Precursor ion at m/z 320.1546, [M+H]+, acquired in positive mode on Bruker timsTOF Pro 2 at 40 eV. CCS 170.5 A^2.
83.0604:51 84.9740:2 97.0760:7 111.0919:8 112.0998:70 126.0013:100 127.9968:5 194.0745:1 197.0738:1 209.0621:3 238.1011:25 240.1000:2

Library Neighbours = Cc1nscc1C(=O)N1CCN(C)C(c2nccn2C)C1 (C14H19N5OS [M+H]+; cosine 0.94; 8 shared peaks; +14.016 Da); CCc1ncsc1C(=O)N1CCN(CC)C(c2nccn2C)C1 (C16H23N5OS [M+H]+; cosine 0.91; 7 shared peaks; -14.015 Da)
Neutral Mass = 319.1467
Formula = C15H21N5OS
Groups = amide, tertiary amine, piperazine, imidazole
Smiles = CCN1CCN(C(=O)c2csnc2C)CC1c1nccn1C
